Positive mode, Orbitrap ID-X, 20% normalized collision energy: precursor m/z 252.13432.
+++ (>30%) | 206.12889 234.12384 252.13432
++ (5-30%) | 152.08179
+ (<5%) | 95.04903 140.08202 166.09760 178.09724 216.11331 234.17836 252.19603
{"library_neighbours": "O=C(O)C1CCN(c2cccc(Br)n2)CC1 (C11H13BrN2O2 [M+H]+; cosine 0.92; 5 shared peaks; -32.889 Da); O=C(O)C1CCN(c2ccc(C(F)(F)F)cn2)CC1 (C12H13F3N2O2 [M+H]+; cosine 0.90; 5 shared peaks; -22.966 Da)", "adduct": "[M+H]+", "candidate_formulas": "C12H17N3O3 (+0.2 ppm), C10H19F2N3S (+1.1 ppm), C9H18FN3O4 (-4.3 ppm); 4 CHNOPSFCl formulas within 5 ppm", "formula": "C12H17N3O3", "smiles": "CCn1ccnc(N2CCC(C(=O)O)CC2)c1=O"}
